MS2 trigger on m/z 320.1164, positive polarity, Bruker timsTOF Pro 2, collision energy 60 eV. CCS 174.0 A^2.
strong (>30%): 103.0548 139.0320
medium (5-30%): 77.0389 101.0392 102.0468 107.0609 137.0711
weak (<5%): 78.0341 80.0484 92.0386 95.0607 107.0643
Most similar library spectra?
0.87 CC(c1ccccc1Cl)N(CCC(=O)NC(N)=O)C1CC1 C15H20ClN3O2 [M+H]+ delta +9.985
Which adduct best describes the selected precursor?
[M+H]+
Which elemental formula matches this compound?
C16H18ClN3O2
For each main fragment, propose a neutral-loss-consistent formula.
139.0320 C8H8Cl+; 137.0711 C7H9N2O+; 107.0609 C6H7N2+; 103.0548 C8H7+; 77.0389 C6H5+
What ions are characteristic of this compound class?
77.0389 = phenyl
Structural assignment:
O=C(Cn1cc2c(n1)CCOC2)NC(C)c1ccc(Cl)cc1
Compound:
N-[1-(4-chlorophenyl)ethyl]-2-{2H,4H,6H,7H-pyrano[4,3-c]pyrazol-2-yl}acetamide
